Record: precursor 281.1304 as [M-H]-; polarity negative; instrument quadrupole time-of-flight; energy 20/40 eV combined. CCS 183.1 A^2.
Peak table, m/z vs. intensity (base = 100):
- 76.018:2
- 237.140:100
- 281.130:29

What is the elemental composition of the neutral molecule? C17H18N2O2
Candidate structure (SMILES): O=C(O)c1ccc(N2CCC(Cc3ccccc3)C2)nc1
